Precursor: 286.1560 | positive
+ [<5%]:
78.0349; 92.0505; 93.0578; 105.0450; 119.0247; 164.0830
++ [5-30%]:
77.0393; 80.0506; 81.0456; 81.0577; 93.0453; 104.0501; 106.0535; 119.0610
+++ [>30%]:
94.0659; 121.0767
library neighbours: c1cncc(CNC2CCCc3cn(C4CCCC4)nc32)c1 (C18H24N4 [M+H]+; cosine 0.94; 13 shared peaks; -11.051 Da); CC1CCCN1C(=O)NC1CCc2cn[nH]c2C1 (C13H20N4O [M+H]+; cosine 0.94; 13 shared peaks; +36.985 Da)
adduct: [M+H]+
candidate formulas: C11H22F3N3S (+0.2 ppm), C13H20FN3O3 (-0.5 ppm), C16H19N3O2 (+3.5 ppm), C12H25ClFNO3 (-6.9 ppm), C11H17F2N7 (-9.2 ppm); 20 CHNOPSFCl formulas within 10 ppm
formula: C16H19N3O2
fragments: 121.0767 C7H9N2+; 119.0610 C7H7N2+; 104.0501 C7H6N+; 94.0659 C6H8N+; 93.0453 C5H5N2+; 81.0456 C4H5N2+; 80.0506 C5H6N+; 77.0393 C6H5+
rdbe: 9
smiles: O=C(NCCOc1ccccc1)C1CCCc2[nH]ncc21
instrument: Bruker timsTOF Pro 2
collision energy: 60 eV
ccs: 168.5
